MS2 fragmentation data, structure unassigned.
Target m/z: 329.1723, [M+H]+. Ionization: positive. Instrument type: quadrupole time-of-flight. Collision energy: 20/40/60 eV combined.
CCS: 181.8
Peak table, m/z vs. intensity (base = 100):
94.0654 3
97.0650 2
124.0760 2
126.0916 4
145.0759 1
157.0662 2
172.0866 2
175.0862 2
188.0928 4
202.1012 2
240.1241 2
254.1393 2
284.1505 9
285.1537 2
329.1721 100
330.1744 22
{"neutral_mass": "328.1648", "precursor_ion": "C16H21N6O2+", "fragments": "284.1505 C15H18N5O+, 188.0928 C9H10N5+, 126.0916 C7H12NO+", "neutral_losses": "CH3NO (formamide (or NH3 + CO)) to 284.1505", "formula": "C16H20N6O2", "rdbe": "10", "groups": "amide; aniline nitrogen; pyrrolidine; imidazole", "smiles": "c1cn(-c2cncc(N3CC4COCCC4(C(N)=O)C3)n2)c(C)n1"}
